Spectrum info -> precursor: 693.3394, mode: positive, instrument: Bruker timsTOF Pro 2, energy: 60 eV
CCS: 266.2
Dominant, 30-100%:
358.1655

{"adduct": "[2M+Na]+", "formula": "C19H21N5O"}
